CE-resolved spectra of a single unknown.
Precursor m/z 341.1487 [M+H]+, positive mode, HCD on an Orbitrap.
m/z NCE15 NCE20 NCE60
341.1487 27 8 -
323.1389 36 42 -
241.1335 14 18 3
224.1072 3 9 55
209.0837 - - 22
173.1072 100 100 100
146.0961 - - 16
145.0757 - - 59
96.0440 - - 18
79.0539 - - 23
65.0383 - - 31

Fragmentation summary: 323.1389 C19H19N2O3+, 241.1335 C15H17N2O+, 224.1072 C15H14NO+, 209.0837 C14H11NO+, 173.1072 C11H13N2+, 146.0961 C10H12N+, 145.0757 C9H9N2+, 96.0440 C5H6NO+. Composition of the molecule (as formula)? C19H20N2O4. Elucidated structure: CCc1ccc(C2CC(c3ccco3)=NN2C(=O)CCC(=O)O)cc1.
